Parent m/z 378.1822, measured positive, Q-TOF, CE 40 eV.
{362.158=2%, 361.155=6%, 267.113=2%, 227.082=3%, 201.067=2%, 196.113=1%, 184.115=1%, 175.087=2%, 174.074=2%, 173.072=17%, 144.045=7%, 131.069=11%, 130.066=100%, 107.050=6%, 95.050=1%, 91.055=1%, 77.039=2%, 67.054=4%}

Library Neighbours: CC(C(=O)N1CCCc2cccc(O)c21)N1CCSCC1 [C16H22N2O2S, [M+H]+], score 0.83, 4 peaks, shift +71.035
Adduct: [M+H]+
Formula: C22H23N3O3
Diagnostic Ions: 130.066 = indolylmethyl (quinolinium), 77.039 = phenyl
Smiles: NC(=O)c1cn(CC(=O)NC2CC(COc3ccccc3)C2)c2ccccc12
